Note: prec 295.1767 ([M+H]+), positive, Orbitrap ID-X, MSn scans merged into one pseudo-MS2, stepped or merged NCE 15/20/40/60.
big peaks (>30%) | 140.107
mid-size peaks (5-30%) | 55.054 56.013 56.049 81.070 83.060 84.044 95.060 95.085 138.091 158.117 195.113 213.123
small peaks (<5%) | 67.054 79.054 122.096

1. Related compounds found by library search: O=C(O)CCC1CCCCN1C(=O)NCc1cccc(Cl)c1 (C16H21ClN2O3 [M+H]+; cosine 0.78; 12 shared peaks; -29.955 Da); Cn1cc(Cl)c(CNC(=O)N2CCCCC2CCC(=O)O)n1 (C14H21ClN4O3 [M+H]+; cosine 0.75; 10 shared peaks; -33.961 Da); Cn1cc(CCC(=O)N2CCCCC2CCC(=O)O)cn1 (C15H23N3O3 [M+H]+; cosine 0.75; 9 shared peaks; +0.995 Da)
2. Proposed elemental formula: C14H22N4O3
3. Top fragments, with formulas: 213.123 C10H17N2O3+; 158.117 C8H16NO2+; 140.107 C8H14NO+; 138.091 C8H12NO+; 95.060 C5H7N2+; 84.044 C4H6NO+; 83.060 C4H7N2+; 56.013 C2H2NO+
4. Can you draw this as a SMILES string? Cc1[nH]ncc1CNC(=O)N1CCCCC1CCC(=O)O
